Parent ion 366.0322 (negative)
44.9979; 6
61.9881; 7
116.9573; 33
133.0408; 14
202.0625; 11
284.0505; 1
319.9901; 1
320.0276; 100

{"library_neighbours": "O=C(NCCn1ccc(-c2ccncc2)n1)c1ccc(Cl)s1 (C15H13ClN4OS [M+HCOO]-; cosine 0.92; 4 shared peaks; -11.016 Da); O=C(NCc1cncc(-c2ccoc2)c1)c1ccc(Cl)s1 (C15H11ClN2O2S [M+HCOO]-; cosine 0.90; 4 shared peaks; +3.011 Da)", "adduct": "[M+HCOO]-", "formula": "C14H12ClN3O2S", "precursor_ion": "C15H13ClN3O4S-", "smiles": "O=C(NCCn1cc(-c2ccoc2)cn1)c1ccc(Cl)s1", "instrument": "Orbitrap ID-X", "collision_energy": "20% (normalized)"}
